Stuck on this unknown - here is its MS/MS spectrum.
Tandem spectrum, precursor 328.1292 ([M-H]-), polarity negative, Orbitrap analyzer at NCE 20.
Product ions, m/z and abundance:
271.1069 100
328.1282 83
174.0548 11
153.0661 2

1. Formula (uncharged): C17H19N3O4
2. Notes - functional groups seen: amide, primary amine, benzene ring, pyrrolidine
3. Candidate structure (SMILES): Cc1cc(=O)oc2cc(NC(=O)C3CCCN3C(=O)CN)ccc12
